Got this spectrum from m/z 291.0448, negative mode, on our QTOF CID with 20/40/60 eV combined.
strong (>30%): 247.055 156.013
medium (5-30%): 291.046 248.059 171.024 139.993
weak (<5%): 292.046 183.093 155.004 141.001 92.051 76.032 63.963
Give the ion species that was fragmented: [M-H]-
Suggest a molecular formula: C13H12N2O4S
What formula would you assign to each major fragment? 247.055 C12H11N2O2S-; 171.024 C6H7N2O2S-; 156.013 C6H6NO2S-; 141.001 C6H5O2S-; 139.993 C6H4O2S-
Which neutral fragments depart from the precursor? CO2 (carbon dioxide) to 247.055
Any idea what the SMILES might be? O=C(O)c1ccc(S(=O)(=O)NCc2ccccn2)cc1
